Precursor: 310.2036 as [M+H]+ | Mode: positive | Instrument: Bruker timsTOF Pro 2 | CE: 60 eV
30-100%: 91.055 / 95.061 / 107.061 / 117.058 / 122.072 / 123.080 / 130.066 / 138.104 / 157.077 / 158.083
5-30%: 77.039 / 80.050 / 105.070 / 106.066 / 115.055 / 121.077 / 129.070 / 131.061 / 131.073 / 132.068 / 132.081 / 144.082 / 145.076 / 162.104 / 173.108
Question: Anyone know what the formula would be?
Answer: C18H23N5
Question: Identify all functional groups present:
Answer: aniline nitrogen, pyrrolidine, pyrazole, pyrimidine
Question: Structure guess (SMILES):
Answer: CC(C)c1nccc(N2C3C=C(c4ccnn4C)CC2CC3)n1
